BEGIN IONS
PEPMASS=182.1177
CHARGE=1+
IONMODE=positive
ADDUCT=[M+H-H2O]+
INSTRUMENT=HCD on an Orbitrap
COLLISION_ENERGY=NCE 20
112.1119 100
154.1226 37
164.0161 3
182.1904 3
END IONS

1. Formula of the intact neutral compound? C10H17NO3
2. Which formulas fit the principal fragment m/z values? 154.1226 C9H16NO+; 112.1119 C7H14N+
3. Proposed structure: O=C(O)C1(NC(C)=O)CCCCCC1
